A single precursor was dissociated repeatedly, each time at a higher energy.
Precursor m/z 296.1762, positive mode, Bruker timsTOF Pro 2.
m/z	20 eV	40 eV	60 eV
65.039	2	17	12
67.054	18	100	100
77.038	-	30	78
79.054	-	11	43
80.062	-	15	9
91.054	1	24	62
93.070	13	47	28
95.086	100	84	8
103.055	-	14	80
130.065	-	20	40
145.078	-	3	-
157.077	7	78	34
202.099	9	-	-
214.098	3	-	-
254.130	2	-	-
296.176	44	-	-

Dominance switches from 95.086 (C7H11+) to 67.054 (C5H7+) across the collision energy range.
1. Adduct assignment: [M+H]+
2. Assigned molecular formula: C18H21N3O
3. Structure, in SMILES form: c1cccc(-c2cnn(CC(=O)NC(C3CC3)C3CC3)c2)c1
4. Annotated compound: N-(dicyclopropylmethyl)-2-(4-phenyl-1H-pyrazol-1-yl)acetamide
